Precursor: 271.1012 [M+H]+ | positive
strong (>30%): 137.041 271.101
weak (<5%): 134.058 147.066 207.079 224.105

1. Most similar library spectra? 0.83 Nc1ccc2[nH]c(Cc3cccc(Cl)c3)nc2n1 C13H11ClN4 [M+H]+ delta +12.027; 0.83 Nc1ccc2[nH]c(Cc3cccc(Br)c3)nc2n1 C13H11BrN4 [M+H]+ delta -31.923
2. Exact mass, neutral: 270.0939
3. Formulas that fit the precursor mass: C14H14N4S (0.0 ppm), C8H13F3N4O3 (-0.2 ppm), C13H16ClFN2O (+1.5 ppm), C9H17F2N2O3P (-2.1 ppm), C11H12F2N4O2 (+4.0 ppm); 13 CHNOPSFCl formulas within 5 ppm
4. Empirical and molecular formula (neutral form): C14H14N4S
5. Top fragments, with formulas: 224.105 C13H12N4+; 137.041 C8H9S+
6. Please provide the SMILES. CSc1ccc(CNc2cnc3[nH]ncc3c2)cc1
7. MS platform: Orbitrap ID-X
8. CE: NCE 20
